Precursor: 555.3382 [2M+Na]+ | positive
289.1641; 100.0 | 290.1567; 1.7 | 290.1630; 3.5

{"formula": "C13H22N4O2", "fragments": "289.1641 C13H22N4NaO2+", "instrument": "Bruker timsTOF Pro 2", "collision_energy": "stepped 20/40/60 eV", "ccs": "241.5"}
